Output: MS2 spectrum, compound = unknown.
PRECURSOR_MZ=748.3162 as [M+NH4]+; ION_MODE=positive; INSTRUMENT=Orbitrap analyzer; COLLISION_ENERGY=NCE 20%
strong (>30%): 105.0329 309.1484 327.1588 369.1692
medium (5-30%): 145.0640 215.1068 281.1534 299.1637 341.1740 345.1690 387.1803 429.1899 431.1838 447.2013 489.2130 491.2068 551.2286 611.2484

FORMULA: C37H46O15
SMILES: C=C1C(OC(C)=O)C(OC(=O)c2ccccc2)C(OC(C)=O)C(C)(C)C2OC(O)(C(C)C2=O)C2(OC(C)=O)CC(C)C(OC(C)=O)C2C1OC(C)=O
NAME: Kansuinin A
REPORTED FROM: Euphorbia kansui
